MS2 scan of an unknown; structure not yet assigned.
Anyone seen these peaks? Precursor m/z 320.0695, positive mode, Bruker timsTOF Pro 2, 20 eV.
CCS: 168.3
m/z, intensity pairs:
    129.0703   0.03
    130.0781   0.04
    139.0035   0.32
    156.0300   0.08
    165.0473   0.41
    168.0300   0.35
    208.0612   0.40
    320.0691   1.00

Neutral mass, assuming [M+H]+: 320.0695 - 1.0073 = 319.0622 Da.
formula_candidates=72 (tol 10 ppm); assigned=C16H14ClNO4; error=+3.4 ppm; rdbe=10
Explained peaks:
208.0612 C10H10NO4+, loss of C6H5Cl
168.0300 C7H6NO4+, loss of C9H9Cl
165.0473 C10H10Cl+, loss of C6H5NO4
156.0300 C6H6NO4+, loss of C10H9Cl
139.0035 C6H3O4+, loss of C10H12ClN
130.0781 C10H10+, loss of C6H5ClNO4
Annotated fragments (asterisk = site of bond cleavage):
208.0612 *C1CCCN1C(=O)c1ccc(C(=O)O)o1
168.0300 *CN(*)C(=O)c1ccc(C(=O)O)o1
165.0473 *CCCC(*)c1ccccc1Cl
156.0300 *N(*)C(=O)c1ccc(C(=O)O)o1
The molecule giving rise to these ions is O=C(O)c1ccc(C(=O)N2CCCC2c2ccccc2Cl)o1 (C16H14ClNO4).
